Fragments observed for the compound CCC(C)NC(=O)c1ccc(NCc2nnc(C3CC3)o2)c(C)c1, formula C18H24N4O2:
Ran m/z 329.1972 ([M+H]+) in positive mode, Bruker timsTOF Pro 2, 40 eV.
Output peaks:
219.1498	100	C13H19N2O+
163.0872	68	C9H11N2O+
120.0810	53	C8H10N+
146.0605	34	C9H8NO+
111.0555	34	C5H7N2O+
148.0764	24	C9H10NO+
256.1086	7	C14H14N3O2+
189.0664	5
